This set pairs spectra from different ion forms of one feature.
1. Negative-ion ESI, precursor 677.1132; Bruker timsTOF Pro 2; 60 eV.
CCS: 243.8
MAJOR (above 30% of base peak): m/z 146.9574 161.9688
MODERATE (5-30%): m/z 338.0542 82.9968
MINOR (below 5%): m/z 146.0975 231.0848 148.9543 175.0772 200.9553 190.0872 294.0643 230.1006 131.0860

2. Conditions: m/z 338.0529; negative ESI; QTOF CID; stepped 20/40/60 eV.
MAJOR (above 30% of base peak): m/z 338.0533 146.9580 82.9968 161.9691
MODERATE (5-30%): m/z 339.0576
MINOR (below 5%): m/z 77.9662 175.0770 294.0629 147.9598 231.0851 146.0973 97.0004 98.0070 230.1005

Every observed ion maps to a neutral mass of 339.0602 from 677.1132 as [2M-H]-, 339.0602 from 338.0529 as [M-H]-.
- Predicted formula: C15H17NO4S2
- Top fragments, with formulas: from the [M-H]- precursor, 161.9691 C4H4NO2S2-; 146.9580 C4H3O2S2-; 82.9968 C4H3S-; 77.9662 NO2S-
- Deduced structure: C(=O)(O)C(Cc1cc(C)cc(C)c1)NS(=O)(=O)c1ccsc1
- What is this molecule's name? 3-(3,5-dimethylphenyl)-2-(thiophene-3-sulfonamido)propanoic acid
